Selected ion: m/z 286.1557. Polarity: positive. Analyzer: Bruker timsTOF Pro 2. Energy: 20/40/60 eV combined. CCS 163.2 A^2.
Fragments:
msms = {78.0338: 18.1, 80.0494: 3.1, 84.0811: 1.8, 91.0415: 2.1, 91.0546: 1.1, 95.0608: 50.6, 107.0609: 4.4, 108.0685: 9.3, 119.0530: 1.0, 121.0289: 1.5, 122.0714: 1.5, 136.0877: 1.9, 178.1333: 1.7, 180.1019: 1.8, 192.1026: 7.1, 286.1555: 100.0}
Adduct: [M+H]+
Neutral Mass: 285.1477
Fragments: 192.1026 C11H14NO2+, 108.0685 C6H8N2+, 107.0609 C6H7N2+, 95.0608 C5H7N2+, 78.0338 C5H4N+
Formula: C16H19N3O2
Smiles: CN(Cc1ccnc(N)c1)CC1COc2ccccc2O1
